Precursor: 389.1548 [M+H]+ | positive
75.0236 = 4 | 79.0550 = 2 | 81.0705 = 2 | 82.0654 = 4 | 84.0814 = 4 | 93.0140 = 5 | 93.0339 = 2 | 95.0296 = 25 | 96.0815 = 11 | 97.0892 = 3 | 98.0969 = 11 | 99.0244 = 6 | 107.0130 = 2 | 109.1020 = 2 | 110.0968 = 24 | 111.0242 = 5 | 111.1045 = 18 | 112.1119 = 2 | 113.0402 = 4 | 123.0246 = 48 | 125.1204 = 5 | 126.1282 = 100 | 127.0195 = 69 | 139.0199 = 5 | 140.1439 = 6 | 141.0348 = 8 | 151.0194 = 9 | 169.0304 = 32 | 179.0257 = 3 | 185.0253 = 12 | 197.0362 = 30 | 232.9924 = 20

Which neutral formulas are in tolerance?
C17H25FN2O5S (+1.8 ppm), C15H28ClF2N2O3P (-4.9 ppm), C13H19ClF2N10 (+6.3 ppm), C22H25ClO4 (+8.7 ppm), C13H21FN8O3S (+8.7 ppm); 125 CHNOPSFCl formulas within 10 ppm
So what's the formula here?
C17H25FN2O5S
Does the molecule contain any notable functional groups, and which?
carboxylic acid; tertiary amine; sulfonamide; benzene ring; piperidine; aryl fluoride
Annotation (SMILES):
CN1CCCC(C)(C)C1CNS(=O)(=O)c1ccc(OCC(=O)O)c(F)c1
MS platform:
Bruker timsTOF Pro 2
Which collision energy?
60 eV
CCS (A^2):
190.9
